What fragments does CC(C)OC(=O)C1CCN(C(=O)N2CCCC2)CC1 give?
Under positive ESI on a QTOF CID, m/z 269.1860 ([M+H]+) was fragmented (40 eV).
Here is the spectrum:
- major (over 30%): 98.061 [C5H8NO+]
- moderate (5 to 30%): 67.055 [C5H7+] 84.081 [C5H10N+] 110.061 [C6H8NO+] 112.077 [C6H10NO+] 128.072 [C6H10NO2+]
- minor (up to 5%): 70.066 [C4H8N+] 138.056 [C7H8NO2+] 156.065 [C7H10NO3+]
